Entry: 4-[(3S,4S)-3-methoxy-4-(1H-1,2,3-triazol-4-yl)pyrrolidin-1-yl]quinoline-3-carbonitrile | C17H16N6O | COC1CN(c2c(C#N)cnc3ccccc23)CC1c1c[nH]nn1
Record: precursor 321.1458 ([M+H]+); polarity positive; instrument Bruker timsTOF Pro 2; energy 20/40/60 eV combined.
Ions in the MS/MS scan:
  128.050;2
  129.055;3
  154.053;7
  155.061;4
  168.068;12
  170.072;8
  180.059;4
  181.066;10
  182.072;25
  194.072;10
  196.085;5
  211.075;3
  220.088;6
  226.098;5
  234.103;5
  244.088;3
  261.114;6
  293.140;2
  321.148;100
CCS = 177.0
